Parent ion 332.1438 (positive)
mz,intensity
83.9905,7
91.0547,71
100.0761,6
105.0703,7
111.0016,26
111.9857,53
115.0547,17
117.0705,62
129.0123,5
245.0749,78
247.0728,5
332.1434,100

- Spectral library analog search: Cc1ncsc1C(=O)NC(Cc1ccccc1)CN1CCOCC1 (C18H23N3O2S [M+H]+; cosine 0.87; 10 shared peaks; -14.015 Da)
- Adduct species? [M+H]+
- Neutral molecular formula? C17H21N3O2S
- Deduced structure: O=C(NC(Cc1ccccc1)CN1CCOCC1)c1cscn1
- MS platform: Bruker timsTOF Pro 2
- CE: 20/40/60 eV combined
- CCS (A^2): 178.7
